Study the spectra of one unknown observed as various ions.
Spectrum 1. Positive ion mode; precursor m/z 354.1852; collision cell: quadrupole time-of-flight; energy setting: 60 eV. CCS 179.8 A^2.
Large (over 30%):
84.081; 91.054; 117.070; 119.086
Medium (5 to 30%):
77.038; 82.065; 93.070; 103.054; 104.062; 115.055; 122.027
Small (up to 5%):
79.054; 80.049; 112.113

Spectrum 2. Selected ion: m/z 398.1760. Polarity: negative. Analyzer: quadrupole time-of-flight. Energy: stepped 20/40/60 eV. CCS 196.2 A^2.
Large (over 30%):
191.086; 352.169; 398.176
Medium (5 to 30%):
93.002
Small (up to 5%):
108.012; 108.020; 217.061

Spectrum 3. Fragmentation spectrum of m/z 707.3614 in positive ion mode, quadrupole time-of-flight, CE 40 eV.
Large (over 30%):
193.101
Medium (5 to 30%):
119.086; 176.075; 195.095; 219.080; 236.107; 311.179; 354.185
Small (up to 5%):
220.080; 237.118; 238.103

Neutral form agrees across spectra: 353.1779 from 354.1852 as [M+H]+, 353.1778 from 398.1760 as [M+HCOO]-, 353.1771 from 707.3614 as [2M+H]+.
1. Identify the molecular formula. C17H27N3O3S
2. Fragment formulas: from the [2M+H]+ precursor, 193.101 C7H17N2O2S+; 176.075 C7H14NO2S+; 119.086 C9H11+
3. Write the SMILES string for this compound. C1CN(S(=O)(=O)CC)CCC1NC(=O)NC(C)c1ccccc1C
